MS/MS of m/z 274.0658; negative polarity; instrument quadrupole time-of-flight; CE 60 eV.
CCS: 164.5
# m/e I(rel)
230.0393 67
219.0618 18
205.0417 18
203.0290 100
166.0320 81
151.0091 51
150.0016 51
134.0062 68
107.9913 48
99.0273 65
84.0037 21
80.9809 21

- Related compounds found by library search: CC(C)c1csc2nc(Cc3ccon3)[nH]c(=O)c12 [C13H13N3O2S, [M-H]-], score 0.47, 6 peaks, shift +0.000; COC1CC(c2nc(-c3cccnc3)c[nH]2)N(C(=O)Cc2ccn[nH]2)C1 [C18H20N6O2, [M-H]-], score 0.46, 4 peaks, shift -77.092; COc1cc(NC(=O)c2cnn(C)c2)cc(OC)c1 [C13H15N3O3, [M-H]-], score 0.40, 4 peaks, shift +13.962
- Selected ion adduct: [M-H]-
- What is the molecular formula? C13H13N3O2S
- Report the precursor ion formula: C13H12N3O2S-
- Proposed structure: CC(C)c1csc2nc(Cc3cnoc3)[nH]c(=O)c12
